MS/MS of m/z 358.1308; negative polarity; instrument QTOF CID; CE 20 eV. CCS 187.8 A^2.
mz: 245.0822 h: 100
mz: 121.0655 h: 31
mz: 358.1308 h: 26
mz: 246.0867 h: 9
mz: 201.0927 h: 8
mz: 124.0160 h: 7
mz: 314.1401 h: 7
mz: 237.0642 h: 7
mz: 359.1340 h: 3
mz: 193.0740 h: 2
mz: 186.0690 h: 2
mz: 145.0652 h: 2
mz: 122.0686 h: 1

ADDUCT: [M-H]-
FORMULA: C19H21NO6
NEUTRAL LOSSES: CO2 (carbon dioxide) to 314.1401
SMILES: Cc1ccc(OCc2ccc(C(=O)N3CCOCC3C(=O)O)o2)c(C)c1
